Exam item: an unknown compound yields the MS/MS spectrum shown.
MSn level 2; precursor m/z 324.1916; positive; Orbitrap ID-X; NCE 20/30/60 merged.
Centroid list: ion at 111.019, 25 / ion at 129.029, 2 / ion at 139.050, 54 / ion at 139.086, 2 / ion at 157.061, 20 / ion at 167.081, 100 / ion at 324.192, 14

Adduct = [M+H]+
Neutral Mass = 323.1845
Precursor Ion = C16H26N3O4+
Fragments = 167.081 C8H11N2O2+, 139.050 C6H7N2O2+
Formula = C16H25N3O4
Rdbe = 6
Groups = ester, amide, piperidine, pyrazole
Smiles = CCOC(=O)C1CCN(C(=O)c2cn(CC)nc2OCC)CC1
